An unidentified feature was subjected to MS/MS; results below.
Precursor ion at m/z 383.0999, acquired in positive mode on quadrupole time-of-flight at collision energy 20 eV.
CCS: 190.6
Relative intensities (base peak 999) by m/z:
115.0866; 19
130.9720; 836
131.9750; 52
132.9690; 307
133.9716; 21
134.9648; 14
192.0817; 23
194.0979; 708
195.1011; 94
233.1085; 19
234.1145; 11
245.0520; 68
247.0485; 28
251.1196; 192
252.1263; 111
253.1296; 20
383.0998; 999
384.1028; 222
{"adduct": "[M+H]+", "formula": "C18H20ClFN2O2S", "smiles": "C(c1ccc(Cl)s1)N(C)C(=O)CN1CCOC(c2ccccc2F)C1", "name": "N-[(5-chlorothiophen-2-yl)methyl]-2-[2-(2-fluorophenyl)morpholin-4-yl]-N-methylacetamide"}
